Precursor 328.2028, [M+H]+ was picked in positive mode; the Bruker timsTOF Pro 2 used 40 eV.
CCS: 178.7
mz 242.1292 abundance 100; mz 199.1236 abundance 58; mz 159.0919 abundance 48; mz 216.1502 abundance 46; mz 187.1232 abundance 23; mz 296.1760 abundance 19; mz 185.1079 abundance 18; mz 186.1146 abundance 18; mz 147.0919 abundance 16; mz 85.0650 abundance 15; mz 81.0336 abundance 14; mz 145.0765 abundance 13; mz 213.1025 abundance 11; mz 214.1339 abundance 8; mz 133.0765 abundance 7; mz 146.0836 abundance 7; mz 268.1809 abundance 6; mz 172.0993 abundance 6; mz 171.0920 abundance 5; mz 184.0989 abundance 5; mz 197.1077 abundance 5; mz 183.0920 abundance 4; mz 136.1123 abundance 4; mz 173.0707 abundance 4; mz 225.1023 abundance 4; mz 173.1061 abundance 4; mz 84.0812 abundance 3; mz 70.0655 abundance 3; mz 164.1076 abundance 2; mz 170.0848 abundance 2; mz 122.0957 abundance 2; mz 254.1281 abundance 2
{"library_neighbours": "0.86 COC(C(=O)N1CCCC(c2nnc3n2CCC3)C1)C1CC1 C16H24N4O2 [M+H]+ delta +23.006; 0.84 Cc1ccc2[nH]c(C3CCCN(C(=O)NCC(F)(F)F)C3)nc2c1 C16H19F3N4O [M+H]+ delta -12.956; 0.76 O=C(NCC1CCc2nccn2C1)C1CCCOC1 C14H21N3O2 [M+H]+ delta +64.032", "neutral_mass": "327.1947", "formula": "C19H25N3O2", "precursor_ion": "C19H26N3O2+", "smiles": "COC(C(=O)N1CCCC(c2nc3cc(C)ccc3[nH]2)C1)C1CC1"}
